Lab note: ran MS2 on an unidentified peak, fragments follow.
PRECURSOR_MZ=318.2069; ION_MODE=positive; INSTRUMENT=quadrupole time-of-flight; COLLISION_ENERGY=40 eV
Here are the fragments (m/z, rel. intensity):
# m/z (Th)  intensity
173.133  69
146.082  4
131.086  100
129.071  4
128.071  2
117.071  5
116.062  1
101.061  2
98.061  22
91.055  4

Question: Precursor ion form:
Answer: [M+H]+
Question: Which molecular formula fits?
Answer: C19H27NO3
Question: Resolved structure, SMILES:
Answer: CC(C)c1ccc2c(c1)C(NC(=O)C1(O)CCOCC1)CCC2
